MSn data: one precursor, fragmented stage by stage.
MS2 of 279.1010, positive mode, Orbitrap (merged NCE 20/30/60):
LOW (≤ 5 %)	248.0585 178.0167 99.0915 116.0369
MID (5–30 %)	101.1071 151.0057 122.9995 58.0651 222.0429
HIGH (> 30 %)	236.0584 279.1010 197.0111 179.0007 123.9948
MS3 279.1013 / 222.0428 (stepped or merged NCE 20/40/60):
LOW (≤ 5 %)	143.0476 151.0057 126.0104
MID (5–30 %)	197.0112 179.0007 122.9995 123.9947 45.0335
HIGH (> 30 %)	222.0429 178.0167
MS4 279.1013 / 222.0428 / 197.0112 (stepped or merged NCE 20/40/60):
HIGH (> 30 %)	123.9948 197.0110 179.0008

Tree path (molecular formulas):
C13H16ClN4O+, minus C3H7N gives C10H9ClN3O+
Question: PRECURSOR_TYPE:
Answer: [M+H]+
Question: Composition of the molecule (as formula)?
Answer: C13H15ClN4O
Question: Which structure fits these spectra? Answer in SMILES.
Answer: CN1CCN(C(=O)c2n[nH]c3ccc(Cl)cc23)CC1
